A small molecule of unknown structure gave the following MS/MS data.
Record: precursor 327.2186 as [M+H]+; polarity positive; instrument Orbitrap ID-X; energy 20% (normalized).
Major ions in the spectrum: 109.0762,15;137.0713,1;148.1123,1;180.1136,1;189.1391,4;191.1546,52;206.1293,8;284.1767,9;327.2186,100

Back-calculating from [M+H]+, 327.2186 - 1.0073 yields a neutral mass of 326.2113 Da.
11 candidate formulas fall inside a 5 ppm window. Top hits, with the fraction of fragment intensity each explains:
C11H28ClFN8 +1.1 ppm, 81%
C16H27FN4O2 -1.5 ppm, 90%
C19H26N4O +2.0 ppm, 100%
C9H24F2N10O +3.3 ppm, 82%
Looks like C19H26N4O is the answer: fragments fit, +2.0 ppm, RDBE 9.
Interpreting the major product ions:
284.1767 C17H22N3O+, loss of C2H5N
206.1293 C11H16N3O+, loss of C8H11N
191.1546 C12H19N2+, loss of C7H8N2O
189.1391 C12H17N2+, loss of C7H10N2O
109.0762 C6H9N2+, loss of C13H18N2O
Substructures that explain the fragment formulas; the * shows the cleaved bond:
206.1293 *CCN(CC*)C(=O)Cc1c(C)n[nH]c1C
191.1546 *N1CCN(c2cccc(C)c2C)CC1
189.1391 *N1CCN(c2cccc(C)c2C)CC1
109.0762 *Cc1c(C)n[nH]c1C
The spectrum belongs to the C19H26N4O compound Cc1cccc(N2CCN(C(=O)Cc3c(C)n[nH]c3C)CC2)c1C.
Exact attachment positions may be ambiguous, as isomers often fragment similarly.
